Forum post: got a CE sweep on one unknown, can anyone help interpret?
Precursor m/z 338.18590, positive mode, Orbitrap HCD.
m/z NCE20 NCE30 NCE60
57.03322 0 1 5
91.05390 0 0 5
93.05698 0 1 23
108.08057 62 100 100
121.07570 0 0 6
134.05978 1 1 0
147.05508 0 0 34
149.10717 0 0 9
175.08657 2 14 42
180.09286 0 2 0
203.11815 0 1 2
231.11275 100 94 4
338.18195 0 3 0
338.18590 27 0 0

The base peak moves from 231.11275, C13H15N2O2+, at the lowest energy to 108.08057, C7H10N+, at the highest.
Question: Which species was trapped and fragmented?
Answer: [M+H]+
Question: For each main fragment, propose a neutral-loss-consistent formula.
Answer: 231.11275 C13H15N2O2+, 175.08657 C10H11N2O+, 147.05508 C8H7N2O+, 108.08057 C7H10N+, 93.05698 C6H7N+
Question: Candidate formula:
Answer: C20H23N3O2
Question: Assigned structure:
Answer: CCC(=O)N1CCCc2ccc(NC(=O)Nc3cccc(C)c3)cc21
